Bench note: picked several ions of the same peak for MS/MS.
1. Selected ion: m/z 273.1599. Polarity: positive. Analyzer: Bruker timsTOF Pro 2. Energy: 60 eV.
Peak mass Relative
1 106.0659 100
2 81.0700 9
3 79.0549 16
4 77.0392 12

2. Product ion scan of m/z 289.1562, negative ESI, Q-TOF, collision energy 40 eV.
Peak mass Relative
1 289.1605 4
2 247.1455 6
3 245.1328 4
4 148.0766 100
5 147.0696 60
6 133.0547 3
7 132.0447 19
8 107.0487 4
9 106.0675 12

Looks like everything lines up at 290.1632 from 273.1599 as [M+H-H2O]+, 290.1635 from 289.1562 as [M-H]- neutral.
{"formula": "C16H22N2O3", "fragments": "from the [M+H-H2O]+ precursor, 106.0659 C7H8N+; 81.0700 C6H9+; 79.0549 C6H7+; 77.0392 C6H5+", "smiles": "CC(=O)Nc1ccc(CC(=O)NC2CCC(O)CC2)cc1"}
